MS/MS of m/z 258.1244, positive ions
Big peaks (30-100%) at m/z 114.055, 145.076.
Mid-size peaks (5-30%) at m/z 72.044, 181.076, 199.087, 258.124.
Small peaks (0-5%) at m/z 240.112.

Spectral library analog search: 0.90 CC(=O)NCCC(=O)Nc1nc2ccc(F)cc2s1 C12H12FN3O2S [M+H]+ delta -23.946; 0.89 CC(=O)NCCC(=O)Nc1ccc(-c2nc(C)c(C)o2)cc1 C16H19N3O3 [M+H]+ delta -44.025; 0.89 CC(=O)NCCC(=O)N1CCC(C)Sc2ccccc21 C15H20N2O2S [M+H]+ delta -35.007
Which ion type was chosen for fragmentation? [M+H]+
Possible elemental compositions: C14H15N3O2 (+2.7 ppm), C6H20ClN7S (-7.1 ppm), C9H15F4N3O (+7.8 ppm), C9H21FNO4P (-8.2 ppm), C7H12FN9O (+8.7 ppm); 16 CHNOPSFCl formulas within 10 ppm
Chemical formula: C14H15N3O2
Deduce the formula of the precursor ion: C14H16N3O2+
What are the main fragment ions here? 199.087 C12H11N2O+; 145.076 C9H9N2+; 114.055 C5H8NO2+
In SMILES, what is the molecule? CC(=O)NCCC(=O)Nc1cccc2cccnc12
MS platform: Bruker timsTOF Pro 2
CE: 20 eV
CCS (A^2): 154.0
